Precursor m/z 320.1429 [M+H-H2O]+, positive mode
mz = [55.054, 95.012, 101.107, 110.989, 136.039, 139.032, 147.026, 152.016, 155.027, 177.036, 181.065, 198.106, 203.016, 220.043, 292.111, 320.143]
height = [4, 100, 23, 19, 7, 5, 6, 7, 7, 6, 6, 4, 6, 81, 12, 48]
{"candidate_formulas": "C14H17F2N7O (-0.2 ppm), C10H22F3N3O6 (+0.4 ppm), C16H23N3O3S (+0.5 ppm), C14H25FNO5P (+2.2 ppm), C15H28ClNO3S (-4.9 ppm); 23 CHNOPSFCl formulas within 5 ppm", "formula": "C16H23N3O3S", "fragments": "220.043 C11H10NO2S+; 110.989 C5H3OS+; 101.107 C5H13N2+", "name": "1-{4-[(4-ethyl-1-piperazinyl)sulfonyl]phenyl}-2-pyrrolidinone", "smiles": "CCN1CCN(S(=O)(=O)c2ccc(N3CCCC3=O)cc2)CC1", "instrument": "Orbitrap ID-X", "collision_energy": "stepped or merged NCE 20/30/60"}
